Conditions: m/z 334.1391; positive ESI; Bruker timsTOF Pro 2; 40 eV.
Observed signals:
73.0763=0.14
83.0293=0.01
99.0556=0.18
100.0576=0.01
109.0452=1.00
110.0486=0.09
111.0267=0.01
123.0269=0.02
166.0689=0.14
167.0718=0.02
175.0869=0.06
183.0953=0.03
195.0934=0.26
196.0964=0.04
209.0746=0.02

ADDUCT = [M+H]+
NEUTRAL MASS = 333.1311
PRECURSOR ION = C17H21FN3OS+
FRAGMENTS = 195.0934 C10H12FN2O+, 109.0452 C7H6F+, 99.0556 C4H7N2O+
DIAGNOSTIC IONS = 109.0452 = fluorobenzyl
FORMULA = C17H20FN3OS
RDBE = 9
GROUPS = tertiary amine; urea; benzene ring; thiophene; aryl fluoride
SMILES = O=C(NCCN1CCc2sccc2C1)NCc1ccc(F)cc1
NAME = 1-[(4-fluorophenyl)methyl]-3-(2-{4H,5H,6H,7H-thieno[3,2-c]pyridin-5-yl}ethyl)urea
